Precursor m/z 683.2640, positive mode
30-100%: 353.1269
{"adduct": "[2M+Na]+", "neutral_mass": "330.1380", "formula": "C18H19FN2O3", "instrument": "Bruker timsTOF Pro 2", "collision_energy": "stepped 20/40/60 eV", "ccs": "248.6"}
